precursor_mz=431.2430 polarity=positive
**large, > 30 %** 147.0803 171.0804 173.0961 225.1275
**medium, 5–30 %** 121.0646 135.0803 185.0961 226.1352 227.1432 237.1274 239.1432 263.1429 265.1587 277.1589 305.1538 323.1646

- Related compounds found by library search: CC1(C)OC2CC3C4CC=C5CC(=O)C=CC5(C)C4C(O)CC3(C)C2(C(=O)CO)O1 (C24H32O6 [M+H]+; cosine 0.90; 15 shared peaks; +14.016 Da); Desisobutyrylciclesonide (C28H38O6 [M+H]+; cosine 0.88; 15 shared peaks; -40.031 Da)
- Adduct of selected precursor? [M+H]+
- Candidate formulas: C25H34O6 (+0.4 ppm), C13H35ClN10O2S (+0.8 ppm), C18H40ClFN4S2 (-2.3 ppm), C18H31F5N4O2 (-2.3 ppm), C14H36ClN8O3P (+4.8 ppm); 51 CHNOPSFCl formulas within 5 ppm
- Neutral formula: C25H34O6
- What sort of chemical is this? Lipids and lipid-like molecules > Steroids and steroid derivatives > Hydroxysteroids
- Proposed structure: C(=O)(CO)C12OC(CCC)OC1CC1C3CCC4=CC(=O)C=CC4(C)C3C(O)CC12C
- Identity: budesonide
- Instrument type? Orbitrap ID-X
- CE: NCE 30%
